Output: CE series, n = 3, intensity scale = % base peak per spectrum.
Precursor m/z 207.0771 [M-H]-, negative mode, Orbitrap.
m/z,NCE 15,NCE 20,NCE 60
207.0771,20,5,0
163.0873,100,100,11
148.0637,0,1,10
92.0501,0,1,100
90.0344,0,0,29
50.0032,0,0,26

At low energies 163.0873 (C9H11N2O-) dominates the spectrum; 92.0501 (C6H6N-) does so at high energies.
1. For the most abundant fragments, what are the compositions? 163.0873 C9H11N2O-; 92.0501 C6H6N-; 90.0344 C6H4N-
2. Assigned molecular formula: C10H12N2O3
3. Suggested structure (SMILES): Cc1nc(C(=O)N(C)C)ccc1C(=O)O
